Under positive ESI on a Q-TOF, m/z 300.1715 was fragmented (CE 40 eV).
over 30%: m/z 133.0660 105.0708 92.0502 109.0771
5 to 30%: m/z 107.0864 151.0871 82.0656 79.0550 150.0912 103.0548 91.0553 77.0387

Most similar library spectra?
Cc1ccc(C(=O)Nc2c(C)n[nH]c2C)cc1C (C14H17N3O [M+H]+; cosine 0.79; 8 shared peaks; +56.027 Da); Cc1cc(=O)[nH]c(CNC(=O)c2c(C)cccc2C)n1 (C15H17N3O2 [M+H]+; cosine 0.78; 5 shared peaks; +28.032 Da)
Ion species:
[M+H]+
Monoisotopic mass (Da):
299.1634
Empirical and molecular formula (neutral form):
C17H21N3O2
How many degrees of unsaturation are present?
9
What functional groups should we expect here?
amide, benzene ring
Structure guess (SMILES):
C(=O)(NC(C)(c1noc(C)n1)C1CC1)c1cc(C)ccc1C
